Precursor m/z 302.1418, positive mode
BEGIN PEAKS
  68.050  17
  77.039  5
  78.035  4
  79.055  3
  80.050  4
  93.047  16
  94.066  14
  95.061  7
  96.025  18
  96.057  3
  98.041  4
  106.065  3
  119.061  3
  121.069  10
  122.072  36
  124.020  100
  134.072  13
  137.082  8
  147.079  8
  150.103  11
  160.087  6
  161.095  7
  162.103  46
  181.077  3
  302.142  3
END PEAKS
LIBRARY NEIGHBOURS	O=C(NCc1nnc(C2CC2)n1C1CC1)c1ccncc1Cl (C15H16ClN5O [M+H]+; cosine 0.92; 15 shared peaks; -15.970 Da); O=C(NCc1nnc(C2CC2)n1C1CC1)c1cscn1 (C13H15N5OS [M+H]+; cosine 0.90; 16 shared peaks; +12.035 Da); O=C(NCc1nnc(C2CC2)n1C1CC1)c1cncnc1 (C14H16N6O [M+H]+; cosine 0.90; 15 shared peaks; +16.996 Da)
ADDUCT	[M+H]+
NEUTRAL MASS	301.1339
CANDIDATE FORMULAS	C15H16FN5O (+2.1 ppm), C13H21FN3O2P (-3.4 ppm), C11H25Cl2N3O2 (+7.1 ppm), C9H21ClFN5O3 (+9.4 ppm), C12H26ClFNO2P (-9.5 ppm); 30 CHNOPSFCl formulas within 10 ppm
FORMULA	C15H16FN5O
FRAGMENTS	162.103 C9H12N3+; 134.072 C7H8N3+; 124.020 C6H3FNO+; 122.072 C6H8N3+; 96.025 C5H3FN+
SMILES	O=C(NCc1nnc(C2CC2)n1C1CC1)c1ccncc1F
NAME	N-[(4,5-dicyclopropyl-4H-1,2,4-triazol-3-yl)methyl]-3-fluoropyridine-4-carboxamide
INSTRUMENT	Bruker timsTOF Pro 2
COLLISION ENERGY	40 eV
CCS	172.0
